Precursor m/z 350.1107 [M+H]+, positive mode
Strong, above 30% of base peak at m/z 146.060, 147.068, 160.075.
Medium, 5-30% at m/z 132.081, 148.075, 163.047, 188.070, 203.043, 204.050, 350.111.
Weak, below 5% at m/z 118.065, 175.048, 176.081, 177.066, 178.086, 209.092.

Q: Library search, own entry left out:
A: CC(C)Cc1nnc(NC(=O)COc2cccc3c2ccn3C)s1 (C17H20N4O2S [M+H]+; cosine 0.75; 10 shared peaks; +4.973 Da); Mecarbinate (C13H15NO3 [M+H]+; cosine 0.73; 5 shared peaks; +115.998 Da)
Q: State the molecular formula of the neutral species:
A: C17H14F3N3O2
Q: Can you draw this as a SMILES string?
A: Cn1ccc2c(OCC(=O)Nc3ccc(C(F)(F)F)nc3)cccc21
Q: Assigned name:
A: EiM08-38345
Q: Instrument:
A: Orbitrap ID-X
Q: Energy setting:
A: 30% (normalized)
